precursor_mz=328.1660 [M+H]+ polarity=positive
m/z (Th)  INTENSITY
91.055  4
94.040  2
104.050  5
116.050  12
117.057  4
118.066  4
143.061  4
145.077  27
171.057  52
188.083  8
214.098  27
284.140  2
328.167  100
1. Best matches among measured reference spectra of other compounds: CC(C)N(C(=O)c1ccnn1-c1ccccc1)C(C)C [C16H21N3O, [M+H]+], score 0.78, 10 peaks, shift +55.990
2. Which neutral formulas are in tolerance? C10H23ClFN7O2 (+0.4 ppm), C18H21N3O3 (+1.3 ppm), C13H22ClN7O (+3.9 ppm), C13H30ClN3S2 (+5.4 ppm), C13H27FNO5P (-7.2 ppm); 36 CHNOPSFCl formulas within 10 ppm
3. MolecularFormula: C18H21N3O3
4. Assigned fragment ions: 214.098 C12H12N3O+; 171.057 C10H7N2O+; 145.077 C9H9N2+
5. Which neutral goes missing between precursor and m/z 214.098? C6H10O2
6. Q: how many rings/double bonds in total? 10
7. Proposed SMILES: c1ncn(-c2ccccc2)c1C(=O)NC1CC(O)C12CCOCC2
8. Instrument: Bruker timsTOF Pro 2
9. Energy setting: stepped 20/40/60 eV
10. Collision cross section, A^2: 180.0
